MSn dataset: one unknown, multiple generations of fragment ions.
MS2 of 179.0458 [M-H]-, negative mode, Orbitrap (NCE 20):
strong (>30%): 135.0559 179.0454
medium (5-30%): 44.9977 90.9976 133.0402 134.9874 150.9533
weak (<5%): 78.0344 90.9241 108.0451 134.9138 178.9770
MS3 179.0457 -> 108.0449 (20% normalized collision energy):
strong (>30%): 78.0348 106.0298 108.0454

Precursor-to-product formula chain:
C8H7N2O3- -(C2HNO2)-> C6H6NO-
Q: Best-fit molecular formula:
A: C8H8N2O3
Q: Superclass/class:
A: Amino acids, peptides, and analogues
Q: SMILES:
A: O=C(O)CNC(=O)c1cccnc1
Q: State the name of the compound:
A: Nicotinuric acid
